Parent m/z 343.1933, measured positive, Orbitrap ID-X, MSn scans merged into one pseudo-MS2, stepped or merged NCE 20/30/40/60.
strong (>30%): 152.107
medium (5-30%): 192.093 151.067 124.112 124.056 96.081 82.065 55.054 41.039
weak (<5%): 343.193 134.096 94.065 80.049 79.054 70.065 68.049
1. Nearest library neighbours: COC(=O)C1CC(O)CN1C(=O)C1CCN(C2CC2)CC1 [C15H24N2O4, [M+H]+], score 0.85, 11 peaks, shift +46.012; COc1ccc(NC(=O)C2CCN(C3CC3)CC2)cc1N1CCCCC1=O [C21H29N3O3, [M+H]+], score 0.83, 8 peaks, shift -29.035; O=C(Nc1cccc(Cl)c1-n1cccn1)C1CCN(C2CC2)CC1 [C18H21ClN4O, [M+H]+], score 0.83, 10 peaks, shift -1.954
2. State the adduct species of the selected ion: [M+H]+
3. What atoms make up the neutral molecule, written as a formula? C19H23FN4O
4. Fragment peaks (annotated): 192.093 C10H11FN3+, 152.107 C9H14NO+, 124.112 C8H14N+, 96.081 C6H10N+, 55.054 C4H7+
5. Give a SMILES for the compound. C1CN(C2CC2)CCC1C(=O)Nc1cc(C)nn1-c1ccccc1F
